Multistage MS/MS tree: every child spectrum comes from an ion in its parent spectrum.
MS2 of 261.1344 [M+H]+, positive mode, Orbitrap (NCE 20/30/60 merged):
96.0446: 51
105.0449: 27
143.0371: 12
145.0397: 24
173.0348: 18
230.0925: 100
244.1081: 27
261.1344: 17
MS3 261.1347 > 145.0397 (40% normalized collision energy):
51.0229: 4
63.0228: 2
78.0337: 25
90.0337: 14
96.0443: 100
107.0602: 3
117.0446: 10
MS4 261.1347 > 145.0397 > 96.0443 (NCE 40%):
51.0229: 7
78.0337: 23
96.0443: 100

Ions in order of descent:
C13H17N4O2+ -(C5H12N2O)-> C8H5N2O+
formula	C13H16N4O2
smiles	CNC(C)CNC(=O)c1cc(-c2ccccn2)no1
